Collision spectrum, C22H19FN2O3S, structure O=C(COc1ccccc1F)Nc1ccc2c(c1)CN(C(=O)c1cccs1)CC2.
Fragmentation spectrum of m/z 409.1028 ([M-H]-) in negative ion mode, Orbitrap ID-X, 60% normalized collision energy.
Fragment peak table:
peak	mz	height %
1	82.9955	14
2	111.0246	100
3	192.0807	6
4	194.0966	14
5	212.0874	4
